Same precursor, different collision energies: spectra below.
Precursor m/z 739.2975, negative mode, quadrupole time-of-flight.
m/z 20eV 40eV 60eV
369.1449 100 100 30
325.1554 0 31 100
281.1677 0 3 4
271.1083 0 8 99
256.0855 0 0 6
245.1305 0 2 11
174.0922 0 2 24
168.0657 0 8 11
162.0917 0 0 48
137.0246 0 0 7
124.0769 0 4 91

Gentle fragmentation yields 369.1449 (C20H21N2O5-) as the main ion, while stronger fragmentation makes 325.1554 (C19H21N2O3-) the main ion.
ADDUCT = [2M-H]-
FRAGMENTS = 369.1449 C20H21N2O5-; 325.1554 C19H21N2O3-; 245.1305 C14H17N2O2-; 174.0922 C11H12NO-; 168.0657 C8H10NO3-; 162.0917 C10H12NO-; 124.0769 C7H10NO-
FORMULA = C20H22N2O5
SMILES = Cc1ccc(N2CCC(C(=O)N(C)Cc3cc(C(=O)O)c(C)o3)C2=O)cc1
